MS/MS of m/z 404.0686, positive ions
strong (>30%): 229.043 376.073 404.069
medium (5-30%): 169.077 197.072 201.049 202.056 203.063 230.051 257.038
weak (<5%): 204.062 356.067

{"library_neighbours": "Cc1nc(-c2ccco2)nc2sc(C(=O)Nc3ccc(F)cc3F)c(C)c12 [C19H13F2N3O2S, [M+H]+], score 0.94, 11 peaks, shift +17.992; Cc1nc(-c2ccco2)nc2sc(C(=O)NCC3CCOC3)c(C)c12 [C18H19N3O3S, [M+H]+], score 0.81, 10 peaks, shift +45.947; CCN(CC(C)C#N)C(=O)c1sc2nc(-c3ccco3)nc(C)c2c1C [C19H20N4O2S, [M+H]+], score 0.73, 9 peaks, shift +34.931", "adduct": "[M+H]+", "formula": "C19H12F3N3O2S", "precursor_ion": "C19H13F3N3O2S+", "neutral_losses": "CO (carbon monoxide) to 376.073", "groups": "amide, benzene ring, furan, thiophene, pyrimidine, aryl fluoride", "smiles": "Cc1nc(-c2ccco2)nc2sc(C(=O)Nc3ccc(F)c(F)c3F)c(C)c12", "instrument": "Bruker timsTOF Pro 2", "collision_energy": "40 eV", "ccs": "192.5"}
